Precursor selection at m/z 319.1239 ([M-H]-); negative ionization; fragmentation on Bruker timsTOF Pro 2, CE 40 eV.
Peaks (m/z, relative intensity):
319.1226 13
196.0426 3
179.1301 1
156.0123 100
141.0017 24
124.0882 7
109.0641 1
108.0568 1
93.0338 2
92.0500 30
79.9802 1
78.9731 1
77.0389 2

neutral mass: 320.1307
precursor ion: C15H19N4O2S-
fragments: 156.0123 C6H6NO2S-; 141.0017 C6H5O2S-; 124.0882 C6H10N3-
formula: C15H20N4O2S
rdbe: 8
groups: sulfonamide; benzene ring
smiles: CC(C)c1nnc2n1CC(NS(=O)(=O)c1ccccc1)CC2
name: N-[3-(propan-2-yl)-5H,6H,7H,8H-[1,2,4]triazolo[4,3-a]pyridin-6-yl]benzenesulfonamide
